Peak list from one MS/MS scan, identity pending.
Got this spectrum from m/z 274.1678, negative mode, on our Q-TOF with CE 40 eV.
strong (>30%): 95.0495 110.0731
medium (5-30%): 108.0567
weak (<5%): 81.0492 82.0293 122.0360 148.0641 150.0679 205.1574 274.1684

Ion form [M-H]-; neutral M computed as 274.1678 + 1.0073 = 275.1751.
7 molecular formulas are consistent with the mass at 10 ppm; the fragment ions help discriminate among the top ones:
C14H21N5O +1.7 ppm, 99%
C11H22FN5O2 -2.5 ppm, 98%
C12H26N3O2P -4.3 ppm, 97%
C13H26ClN3O -5.0 ppm, 86%
C13H25NO5 +6.6 ppm, 94%
Selected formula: C14H21N5O (error +1.7 ppm, RDBE 7).
Which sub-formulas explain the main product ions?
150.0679 C7H8N3O-, loss of C7H12N2
110.0731 C5H8N3-, loss of C9H12N2O
108.0567 C5H6N3-, loss of C9H14N2O
Q: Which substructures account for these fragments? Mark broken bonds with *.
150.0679 *CC(=O)Nc1cc(C)nn1C
110.0731 *Nc1cc(C)nn1C
108.0567 *Nc1cc(C)nn1C
Structure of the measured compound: N-(1,3-dimethyl-1H-pyrazol-5-yl)-3-(1,3,5-trimethyl-1H-pyrazol-4-yl)propanamide, C14H21N5O, Cc1cc(NC(=O)CCc2c(C)nn(C)c2C)n(C)n1.
Other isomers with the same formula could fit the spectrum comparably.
